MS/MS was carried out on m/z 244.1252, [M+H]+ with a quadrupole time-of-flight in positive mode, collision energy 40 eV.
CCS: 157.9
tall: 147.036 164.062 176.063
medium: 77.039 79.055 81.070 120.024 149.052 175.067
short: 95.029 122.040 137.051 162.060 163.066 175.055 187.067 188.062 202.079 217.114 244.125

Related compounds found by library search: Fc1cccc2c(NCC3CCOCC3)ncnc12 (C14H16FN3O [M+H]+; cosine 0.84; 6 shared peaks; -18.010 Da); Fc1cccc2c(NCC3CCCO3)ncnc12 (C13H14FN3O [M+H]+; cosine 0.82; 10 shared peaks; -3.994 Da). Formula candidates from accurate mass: C14H14FN3 (+3.1 ppm), C6H18FN5O2S (+5.8 ppm), C8H16F3N3O2 (-6.3 ppm), C9H20F2NO2P (-8.4 ppm), C10H20ClF2NO (-9.2 ppm); 7 CHNOPSFCl formulas within 10 ppm. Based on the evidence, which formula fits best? C14H14FN3. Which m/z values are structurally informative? 77.039 = phenyl. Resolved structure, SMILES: Fc1ccc2ncnc(NC3C4CCCC43)c2c1.
